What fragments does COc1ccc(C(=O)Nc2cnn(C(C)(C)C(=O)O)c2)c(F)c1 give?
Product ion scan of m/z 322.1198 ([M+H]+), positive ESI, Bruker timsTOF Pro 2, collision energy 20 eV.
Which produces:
153.035(10) 236.083(30) 276.115(94) 322.120(100)
CCS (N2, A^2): 177.4
